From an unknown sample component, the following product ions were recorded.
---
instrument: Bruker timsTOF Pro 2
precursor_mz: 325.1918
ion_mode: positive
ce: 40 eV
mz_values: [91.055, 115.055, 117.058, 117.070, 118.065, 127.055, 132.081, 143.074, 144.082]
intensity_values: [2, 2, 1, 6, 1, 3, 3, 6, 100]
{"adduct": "[M+H]+", "formula": "C20H24N2O2", "smiles": "Cc1ccc(OCC(O)CNCCc2c[nH]c3ccccc23)cc1"}
